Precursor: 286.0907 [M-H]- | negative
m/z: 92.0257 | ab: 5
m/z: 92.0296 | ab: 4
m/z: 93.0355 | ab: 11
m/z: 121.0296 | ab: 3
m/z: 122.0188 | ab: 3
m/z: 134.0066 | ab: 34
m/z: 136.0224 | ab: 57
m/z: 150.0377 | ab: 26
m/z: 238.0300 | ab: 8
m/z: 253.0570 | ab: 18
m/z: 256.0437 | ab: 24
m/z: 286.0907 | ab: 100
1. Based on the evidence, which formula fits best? C16H17NO2S
2. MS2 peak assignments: 256.0437 C14H10NO2S-; 253.0570 C15H11NOS-; 150.0377 C8H8NS-
3. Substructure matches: amide; phenol; thioether; benzene ring
4. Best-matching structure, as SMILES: CSc1ccc(CN(C)C(=O)c2ccccc2O)cc1
5. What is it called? 2-hydroxy-N-methyl-N-{[4-(methylsulfanyl)phenyl]methyl}benzamide
6. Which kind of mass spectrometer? Bruker timsTOF Pro 2
7. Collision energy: 20/40/60 eV combined
8. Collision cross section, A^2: 172.4
